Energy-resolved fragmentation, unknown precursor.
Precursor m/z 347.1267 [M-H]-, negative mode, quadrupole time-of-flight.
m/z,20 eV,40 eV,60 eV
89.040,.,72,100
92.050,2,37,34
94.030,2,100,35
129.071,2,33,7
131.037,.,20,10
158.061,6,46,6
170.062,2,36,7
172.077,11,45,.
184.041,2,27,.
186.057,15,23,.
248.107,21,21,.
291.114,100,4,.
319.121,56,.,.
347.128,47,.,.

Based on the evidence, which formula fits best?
C18H16N6O2
2D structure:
C1CN(c2ccccc2)C(=O)C1NC(=O)c1ccc(-c2nnn[nH]2)cc1
Compound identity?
N-(2-oxo-1-phenylpyrrolidin-3-yl)-4-(1H-1,2,3,4-tetrazol-5-yl)benzamide
